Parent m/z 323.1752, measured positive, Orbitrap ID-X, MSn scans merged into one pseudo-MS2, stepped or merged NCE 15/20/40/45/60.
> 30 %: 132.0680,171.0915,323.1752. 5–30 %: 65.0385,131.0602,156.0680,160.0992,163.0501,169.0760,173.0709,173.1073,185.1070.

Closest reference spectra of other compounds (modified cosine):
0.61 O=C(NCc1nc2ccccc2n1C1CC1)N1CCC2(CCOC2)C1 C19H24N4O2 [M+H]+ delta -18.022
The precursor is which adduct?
[M+H]+
What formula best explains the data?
C20H22N2O2
Which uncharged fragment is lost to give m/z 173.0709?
C10H14O
Structure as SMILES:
Cc1ccccc1OCCn1c(C2CCCO2)nc2ccccc21
